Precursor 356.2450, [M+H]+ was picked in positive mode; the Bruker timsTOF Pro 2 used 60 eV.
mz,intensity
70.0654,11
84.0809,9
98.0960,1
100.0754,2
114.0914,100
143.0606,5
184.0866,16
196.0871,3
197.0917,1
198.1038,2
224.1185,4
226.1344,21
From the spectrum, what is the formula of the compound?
C20H29N5O
Which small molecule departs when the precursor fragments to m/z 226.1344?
C6H14N2O
Name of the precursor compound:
6-methyl-N-{1-[2-(morpholin-4-yl)ethyl]piperidin-3-yl}quinazolin-4-amine
Elucidated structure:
Cc1ccc2ncnc(NC3CCCN(CCN4CCOCC4)C3)c2c1
